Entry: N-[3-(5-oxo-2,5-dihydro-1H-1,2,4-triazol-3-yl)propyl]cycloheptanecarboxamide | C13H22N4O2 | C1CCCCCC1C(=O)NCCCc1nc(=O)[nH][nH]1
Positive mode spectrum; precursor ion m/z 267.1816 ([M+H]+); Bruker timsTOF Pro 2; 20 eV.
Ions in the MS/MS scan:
267.183 31 C13H23N4O2+
143.093 100 C5H11N4O+
126.067 23 C5H8N3O+
125.097 5 C8H13O+
97.102 56 C7H13+
CCS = 170.4
